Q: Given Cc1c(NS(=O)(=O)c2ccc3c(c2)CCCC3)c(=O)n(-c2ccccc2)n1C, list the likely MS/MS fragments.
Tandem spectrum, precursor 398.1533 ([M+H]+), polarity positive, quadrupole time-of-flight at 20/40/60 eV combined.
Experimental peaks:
83.061   24,
84.069   15,
202.098   16,
203.106   100,
398.154   62
Collision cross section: 195.4
